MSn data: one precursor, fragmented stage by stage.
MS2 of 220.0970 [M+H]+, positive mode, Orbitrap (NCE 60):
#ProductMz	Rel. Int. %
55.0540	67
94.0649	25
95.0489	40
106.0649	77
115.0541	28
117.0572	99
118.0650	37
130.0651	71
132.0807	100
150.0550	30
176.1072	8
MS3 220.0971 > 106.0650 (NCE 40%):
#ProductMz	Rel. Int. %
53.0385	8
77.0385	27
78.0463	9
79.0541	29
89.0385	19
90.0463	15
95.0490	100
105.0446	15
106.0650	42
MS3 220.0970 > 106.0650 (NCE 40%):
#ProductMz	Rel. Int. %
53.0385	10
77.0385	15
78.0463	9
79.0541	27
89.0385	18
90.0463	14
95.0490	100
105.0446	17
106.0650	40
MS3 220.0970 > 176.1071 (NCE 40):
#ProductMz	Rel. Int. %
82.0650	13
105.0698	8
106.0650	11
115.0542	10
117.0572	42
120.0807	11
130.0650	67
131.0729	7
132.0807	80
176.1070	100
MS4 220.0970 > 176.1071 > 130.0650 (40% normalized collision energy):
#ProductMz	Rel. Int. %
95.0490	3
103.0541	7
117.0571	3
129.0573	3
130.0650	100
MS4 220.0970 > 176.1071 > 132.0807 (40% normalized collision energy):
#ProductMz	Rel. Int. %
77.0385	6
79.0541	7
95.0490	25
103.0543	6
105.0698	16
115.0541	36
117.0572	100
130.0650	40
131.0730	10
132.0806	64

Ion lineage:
C12H14NO3+ -(C5H6O3)-> C7H8N+
C12H14NO3+ -(C5H6O3)-> C7H8N+
C12H14NO3+ -(CO2)-> C11H14NO+ -(C2H6O)-> C9H8N+
C12H14NO3+ -(CO2)-> C11H14NO+ -(C2H4O)-> C9H10N+
Which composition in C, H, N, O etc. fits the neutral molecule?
C12H13NO3
Substance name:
4-(2-oxopiperidin-1-yl)benzoic acid
Suggested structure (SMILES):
O=C(O)c1ccc(N2CCCCC2=O)cc1
